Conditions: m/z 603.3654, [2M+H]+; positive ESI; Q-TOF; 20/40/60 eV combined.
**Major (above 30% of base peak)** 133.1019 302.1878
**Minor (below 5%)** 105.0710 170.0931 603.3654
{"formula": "C17H23N3O2", "precursor_ion": "C34H47N6O4+", "smiles": "Cc1cc(C)c(CN2CCN3C(=O)C(=O)NCC3C2)cc1C"}
